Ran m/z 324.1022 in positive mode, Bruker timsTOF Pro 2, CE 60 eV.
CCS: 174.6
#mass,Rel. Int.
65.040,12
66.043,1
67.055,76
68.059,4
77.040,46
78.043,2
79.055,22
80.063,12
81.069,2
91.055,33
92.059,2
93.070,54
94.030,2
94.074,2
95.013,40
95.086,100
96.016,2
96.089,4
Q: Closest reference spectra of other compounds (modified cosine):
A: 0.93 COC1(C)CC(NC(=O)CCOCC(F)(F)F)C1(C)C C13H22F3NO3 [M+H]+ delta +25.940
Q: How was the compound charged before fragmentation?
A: [M+H]+
Q: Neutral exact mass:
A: 323.0940
Q: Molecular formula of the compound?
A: C14H17N3O4S
Q: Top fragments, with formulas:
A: 95.086 C7H11+, 93.070 C7H9+, 79.055 C6H7+, 67.055 C5H7+, 65.040 C5H5+
Q: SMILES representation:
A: O=S(=O)(NCc1noc(-c2ccco2)n1)C1C2CCCCC21
Q: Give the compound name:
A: N-{[5-(furan-2-yl)-1,2,4-oxadiazol-3-yl]methyl}bicyclo[4.1.0]heptane-7-sulfonamide
